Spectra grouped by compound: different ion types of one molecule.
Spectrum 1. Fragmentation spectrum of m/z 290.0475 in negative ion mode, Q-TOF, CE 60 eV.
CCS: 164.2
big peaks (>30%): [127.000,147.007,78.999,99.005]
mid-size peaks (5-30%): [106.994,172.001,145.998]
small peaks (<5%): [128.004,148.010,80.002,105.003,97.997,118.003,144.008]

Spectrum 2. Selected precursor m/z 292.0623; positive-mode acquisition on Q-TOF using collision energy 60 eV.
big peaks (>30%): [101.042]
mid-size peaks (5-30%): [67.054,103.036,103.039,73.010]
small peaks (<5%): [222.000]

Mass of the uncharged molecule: 291.0548 from 290.0475 as [M-H]-, 291.0550 from 292.0623 as [M+H]+.
{"formula": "C12H12F3NO2S", "fragments": "from the [M-H]- precursor, 172.001 C7HF3NO-, 147.007 C6H2F3O-, 145.998 C6HF3O-, 127.000 C6HF2O-, 99.005 C5HF2-", "smiles": "O=C(NC1CCCSC1)c1cc(F)c(F)c(O)c1F"}
